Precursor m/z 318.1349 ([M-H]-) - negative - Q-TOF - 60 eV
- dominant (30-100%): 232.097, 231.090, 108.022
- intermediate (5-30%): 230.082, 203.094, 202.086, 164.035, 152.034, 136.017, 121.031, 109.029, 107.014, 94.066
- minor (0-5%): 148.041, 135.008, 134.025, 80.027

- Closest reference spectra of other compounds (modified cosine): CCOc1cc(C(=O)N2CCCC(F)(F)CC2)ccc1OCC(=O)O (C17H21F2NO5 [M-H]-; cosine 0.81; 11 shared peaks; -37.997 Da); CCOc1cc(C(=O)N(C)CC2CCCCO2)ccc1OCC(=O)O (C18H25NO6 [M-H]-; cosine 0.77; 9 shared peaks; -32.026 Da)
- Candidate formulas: C13H17F4N5 (+0.5 ppm), C17H21NO5 (+0.6 ppm), C8H23F2N7S2 (-0.8 ppm), C18H25NS2 (-2.1 ppm), C12H22ClN5O3 (+3.3 ppm); 36 CHNOPSFCl formulas within 10 ppm
- Give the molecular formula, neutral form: C17H21NO5
- Calculated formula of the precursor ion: C17H20NO5-
- Anyone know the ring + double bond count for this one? 8
- Identify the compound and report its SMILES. C=C1CCN(C(=O)c2ccc(OCC(=O)O)c(OCC)c2)CC1
